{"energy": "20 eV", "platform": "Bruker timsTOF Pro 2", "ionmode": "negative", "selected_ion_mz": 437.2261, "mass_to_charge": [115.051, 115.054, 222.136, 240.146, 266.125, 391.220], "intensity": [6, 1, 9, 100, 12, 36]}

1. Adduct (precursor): [M+HCOO]-
2. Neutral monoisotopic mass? 392.2284
3. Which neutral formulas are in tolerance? C17H28N8O3 (-1.4 ppm), C27H33Cl (+2.1 ppm), C20H35F2O3P (-3.3 ppm); 51 CHNOPSFCl formulas within 10 ppm
4. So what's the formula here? C17H28N8O3
5. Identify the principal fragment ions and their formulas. 391.220 C17H27N8O3-, 266.125 C11H16N5O3-, 240.146 C10H18N5O2-, 222.136 C10H16N5O-, 115.051 C4H7N2O2-
6. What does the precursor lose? CH2O2 (formic acid from the adduct) to 391.220
7. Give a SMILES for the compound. CC(C)n1nccc1NC(=O)NCC(O)CNC(=O)Nc1ccnn1C(C)C
